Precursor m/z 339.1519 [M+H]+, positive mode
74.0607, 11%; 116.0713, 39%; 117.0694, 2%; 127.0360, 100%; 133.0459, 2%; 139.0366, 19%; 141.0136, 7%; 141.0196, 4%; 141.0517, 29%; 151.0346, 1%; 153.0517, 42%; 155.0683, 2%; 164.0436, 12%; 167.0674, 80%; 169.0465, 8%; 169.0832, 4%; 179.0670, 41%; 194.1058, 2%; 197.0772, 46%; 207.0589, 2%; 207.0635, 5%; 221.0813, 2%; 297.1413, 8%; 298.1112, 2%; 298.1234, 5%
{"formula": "C17H20F2N2O3", "precursor_ion": "C17H21F2N2O3+", "fragments": "197.0772 C11H11F2O+, 167.0674 C10H9F2+, 127.0360 C7H5F2+", "smiles": "c1cc(C2(C(=O)NC3CN(C(C)=O)C3)CCOCC2)c(F)cc1F", "instrument": "Bruker timsTOF Pro 2", "collision_energy": "40 eV", "ccs": "172.6"}
